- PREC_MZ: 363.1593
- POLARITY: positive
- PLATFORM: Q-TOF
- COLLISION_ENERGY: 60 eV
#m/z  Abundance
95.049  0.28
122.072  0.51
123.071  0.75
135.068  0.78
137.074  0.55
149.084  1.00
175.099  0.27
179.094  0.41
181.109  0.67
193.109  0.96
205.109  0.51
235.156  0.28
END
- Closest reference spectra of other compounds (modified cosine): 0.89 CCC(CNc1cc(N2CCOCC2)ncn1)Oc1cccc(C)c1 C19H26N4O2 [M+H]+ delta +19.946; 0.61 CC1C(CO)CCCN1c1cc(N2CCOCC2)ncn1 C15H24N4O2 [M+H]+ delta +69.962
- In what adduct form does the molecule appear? [M+H]+
- If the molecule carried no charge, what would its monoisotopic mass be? 362.1510
- Neutral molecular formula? C18H23ClN4O2
- What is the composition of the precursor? C18H24ClN4O2+
- Candidate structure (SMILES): CCC(CNc1cc(N2CCOCC2)ncn1)Oc1ccccc1Cl
